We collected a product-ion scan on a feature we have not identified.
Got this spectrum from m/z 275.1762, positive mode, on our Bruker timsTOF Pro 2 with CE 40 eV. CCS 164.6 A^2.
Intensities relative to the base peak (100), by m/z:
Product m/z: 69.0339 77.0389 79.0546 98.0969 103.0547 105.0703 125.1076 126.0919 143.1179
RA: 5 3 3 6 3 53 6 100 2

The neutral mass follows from [M+H]+ as 275.1762 - 1.0073 = 274.1689 Da.
Entry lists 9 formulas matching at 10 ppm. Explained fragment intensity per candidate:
C13H23FN2O3 -1.3 ppm, 68%
C16H22N2O2 +2.9 ppm, 100%
C9H19FN8O +8.5 ppm, 99%
C13H26N2O2S -9.4 ppm, 68%
Fragment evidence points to C16H22N2O2; deviation +2.9 ppm, 7 rings plus double bonds.
Subformula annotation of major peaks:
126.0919 C7H12NO+, loss of C9H11NO
125.1076 C7H13N2+, loss of C9H10O2
105.0703 C8H9+, loss of C8H14N2O2
98.0969 C6H12N+, loss of C10H11NO2
69.0339 C4H5O+, loss of C12H18N2O
Substructure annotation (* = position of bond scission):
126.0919 *C(C)CN1CCCC1=O
105.0703 *Cc1cccc(C)c1
69.0339 *CCCC(*)=O
Identified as Cc1cccc(CC(=O)NC(C)CN2CCCC2=O)c1 (molecular formula C16H22N2O2).
